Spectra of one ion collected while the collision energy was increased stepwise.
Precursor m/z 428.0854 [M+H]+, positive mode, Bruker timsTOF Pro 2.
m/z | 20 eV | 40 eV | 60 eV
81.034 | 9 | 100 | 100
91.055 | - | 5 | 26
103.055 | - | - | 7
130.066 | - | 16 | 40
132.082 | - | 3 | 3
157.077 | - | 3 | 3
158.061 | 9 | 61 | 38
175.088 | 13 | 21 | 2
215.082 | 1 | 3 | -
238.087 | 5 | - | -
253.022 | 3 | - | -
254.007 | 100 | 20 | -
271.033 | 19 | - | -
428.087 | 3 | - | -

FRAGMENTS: 175.088 C10H11N2O+, 158.061 C10H8NO+, 130.066 C9H8N+, 91.055 C7H7+, 81.034 C5H5O+
FORMULA: C19H17N5O3S2
SMILES: Cc1ccc(-c2cc(NC(=O)CSc3nnc(NCc4ccco4)s3)on2)cc1
